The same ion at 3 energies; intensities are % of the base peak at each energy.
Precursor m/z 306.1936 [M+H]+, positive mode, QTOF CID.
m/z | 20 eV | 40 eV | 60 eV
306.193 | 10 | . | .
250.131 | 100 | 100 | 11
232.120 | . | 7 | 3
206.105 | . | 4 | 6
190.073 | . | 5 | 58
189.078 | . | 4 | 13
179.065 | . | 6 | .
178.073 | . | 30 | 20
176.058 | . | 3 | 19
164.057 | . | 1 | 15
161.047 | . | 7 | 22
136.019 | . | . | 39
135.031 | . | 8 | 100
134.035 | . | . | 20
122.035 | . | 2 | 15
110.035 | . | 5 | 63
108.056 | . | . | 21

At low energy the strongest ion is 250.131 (C11H16N5O2+), but at high energy 135.031 (C5H3N4O+) outgrows it.
formula	C15H23N5O2
smiles	c12nc(N3CCOC(C)(C)C3)[nH]c(=O)c1cnn2C(C)(C)C
